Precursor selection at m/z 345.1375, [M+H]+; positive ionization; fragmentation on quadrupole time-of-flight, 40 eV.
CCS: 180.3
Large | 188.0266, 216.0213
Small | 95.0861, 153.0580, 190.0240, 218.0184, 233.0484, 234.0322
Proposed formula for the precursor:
C19H22ClN2O2+
Q: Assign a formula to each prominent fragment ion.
216.0213 C12H7ClNO+, 188.0266 C11H7ClN+
Calculated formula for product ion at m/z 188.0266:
C11H7ClN+
What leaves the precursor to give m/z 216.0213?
C7H15NO
What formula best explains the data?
C19H21ClN2O2
Structure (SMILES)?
CCC1(CO)CCCN1C(=O)c1cc(-c2ccccn2)ccc1Cl
